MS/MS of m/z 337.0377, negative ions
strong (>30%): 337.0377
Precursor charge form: [M-H]-. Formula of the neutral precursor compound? C14H9F3N4OS. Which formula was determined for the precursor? C14H8F3N4OS-. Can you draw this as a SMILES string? n1c(C(F)(F)F)ccnc1C(=O)Nc1nc2c(C)cccc2s1. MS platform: Orbitrap ID-X. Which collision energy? NCE 20%.
